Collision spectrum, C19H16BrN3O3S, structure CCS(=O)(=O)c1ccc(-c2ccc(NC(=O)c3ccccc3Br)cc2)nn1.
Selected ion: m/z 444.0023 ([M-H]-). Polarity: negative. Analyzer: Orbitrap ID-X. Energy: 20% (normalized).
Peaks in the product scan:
>30%: 78.9181 444.0025 [C19H15BrN3O3S-]. 5-30%: 253.0278 325.9659 397.9510. <5%: 93.0009 288.0441 [C13H10N3O3S-] 351.9441.
